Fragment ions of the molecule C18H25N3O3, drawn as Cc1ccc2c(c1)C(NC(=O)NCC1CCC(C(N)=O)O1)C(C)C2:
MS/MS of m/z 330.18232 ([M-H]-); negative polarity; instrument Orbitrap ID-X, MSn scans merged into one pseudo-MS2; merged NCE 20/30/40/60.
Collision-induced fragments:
- BIG PEAKS (above 30% of base peak): 41.99831 [CNO-]	143.08215 [C6H11N2O2-]
- MID-SIZE PEAKS (5-30%): 43.01879 [C2H3O-]	44.01402 [CH2NO-]	72.00894 [C2H2NO2-]	84.04532 [C4H6NO-]	126.05564 [C6H8NO2-]	330.18133 [C18H24N3O3-]
- SMALL PEAKS (below 5%): 98.06117 [C5H8NO-]	125.07198 [C6H9N2O-]	203.11882 [C12H15N2O-]
